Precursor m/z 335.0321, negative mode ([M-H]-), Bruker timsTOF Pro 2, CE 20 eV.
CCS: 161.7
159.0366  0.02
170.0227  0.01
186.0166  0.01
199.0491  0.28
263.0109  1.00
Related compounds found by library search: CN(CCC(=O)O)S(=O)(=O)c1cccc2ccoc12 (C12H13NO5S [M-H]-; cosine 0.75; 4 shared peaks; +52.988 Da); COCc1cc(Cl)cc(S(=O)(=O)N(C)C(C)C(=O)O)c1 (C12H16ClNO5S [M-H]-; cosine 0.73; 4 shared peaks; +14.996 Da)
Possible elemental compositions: C12H11F3N2O4S (+0.6 ppm), C15H5FN6O3 (-4.0 ppm), C9H13Cl2F3N4O2 (+7.8 ppm); 124 CHNOPSFCl formulas within 10 ppm
What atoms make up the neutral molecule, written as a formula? C12H11F3N2O4S
Fragment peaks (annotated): 263.0109 C9H6F3N2O2S-
Detected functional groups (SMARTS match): carboxylic acid, nitrile, sulfonamide, benzene ring, trifluoromethyl
Can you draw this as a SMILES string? CN(CCC(=O)O)S(=O)(=O)c1ccc(C(F)(F)F)c(C#N)c1
